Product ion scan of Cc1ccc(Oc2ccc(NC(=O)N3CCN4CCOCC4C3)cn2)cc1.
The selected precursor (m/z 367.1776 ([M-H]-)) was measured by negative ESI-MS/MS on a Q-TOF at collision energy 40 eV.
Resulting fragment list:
Intense, above 30% of base peak at m/z 225.067 [C13H9N2O2-],367.176 [C20H23N4O3-].
Moderate, 5-30% at m/z 181.077 [C12H9N2-],135.020 [C6H3N2O2-].
Faint, below 5% at m/z 134.013 [C6H2N2O2-],155.064,199.089 [C12H11N2O-],91.031 [C5H3N2-].
